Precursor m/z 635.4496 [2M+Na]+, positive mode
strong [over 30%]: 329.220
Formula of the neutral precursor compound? C18H30N2O2. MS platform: Bruker timsTOF Pro 2. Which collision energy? stepped 20/40/60 eV. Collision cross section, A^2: 258.4.
